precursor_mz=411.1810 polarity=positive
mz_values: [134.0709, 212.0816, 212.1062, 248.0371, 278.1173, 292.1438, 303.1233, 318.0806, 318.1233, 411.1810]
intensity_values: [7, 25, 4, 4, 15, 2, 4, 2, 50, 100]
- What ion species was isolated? [M+H]+
- Formulas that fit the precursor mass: C22H26ClF3N2 (+0.2 ppm), C21H27FO7 (-0.9 ppm), C25H22N4O2 (-1.3 ppm), C13H29ClF2N4O6 (-1.6 ppm), C20H25F3N4S (-3.6 ppm); 65 CHNOPSFCl formulas within 5 ppm
- Neutral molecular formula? C25H22N4O2
- Formula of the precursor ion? C25H23N4O2+
- Which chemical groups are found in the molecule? amide, methoxy, benzene ring, imidazole
- Suggested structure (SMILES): COc1ccccc1C1C(C(=O)Nc2ccccc2)=C(C)Nc2nc3ccccc3n21
- Instrument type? Orbitrap ID-X
- Collision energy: 20% (normalized)
